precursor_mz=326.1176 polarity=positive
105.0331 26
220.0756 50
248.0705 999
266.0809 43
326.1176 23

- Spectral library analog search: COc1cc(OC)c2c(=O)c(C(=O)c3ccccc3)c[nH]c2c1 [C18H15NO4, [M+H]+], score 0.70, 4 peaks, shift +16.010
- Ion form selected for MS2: [M+H]+
- Neutral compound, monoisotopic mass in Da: 325.1103
- Which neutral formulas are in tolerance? C22H15NO2 (+0.1 ppm), C13H17FN5O2P (-0.2 ppm), C12H13F2N7O2 (+1.4 ppm), C17H15F4NO (+4.1 ppm); 29 CHNOPSFCl formulas within 5 ppm
- From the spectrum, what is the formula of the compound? C22H15NO2
- Write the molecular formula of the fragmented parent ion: C22H16NO2+
- Interpreted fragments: 248.0705 C16H10NO2+, 220.0756 C15H10NO+
- Characteristic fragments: 105.0331 = benzoyl
- Please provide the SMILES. O=C(c1ccccc1)c1c(-c2ccccc2)[nH]c2ccccc2c1=O
- Instrument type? Orbitrap ID-X
- Which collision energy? 45% (normalized)
